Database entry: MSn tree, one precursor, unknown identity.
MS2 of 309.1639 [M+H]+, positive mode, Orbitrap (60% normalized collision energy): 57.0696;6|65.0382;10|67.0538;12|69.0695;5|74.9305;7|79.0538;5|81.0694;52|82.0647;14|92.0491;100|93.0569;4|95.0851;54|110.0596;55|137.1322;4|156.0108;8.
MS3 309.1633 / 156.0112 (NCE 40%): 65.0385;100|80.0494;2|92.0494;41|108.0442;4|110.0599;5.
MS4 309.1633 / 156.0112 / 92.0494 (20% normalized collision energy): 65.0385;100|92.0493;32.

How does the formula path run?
C16H25N2O2S+, minus C10H19N gives C6H6NO2S+, minus O2S gives C6H6N+
FORMULA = C16H24N2O2S
CLASS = Benzenesulfonamides
SMILES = CC1(C)CC2CC(C)(CN2S(=O)(=O)c2cccc(N)c2)C1
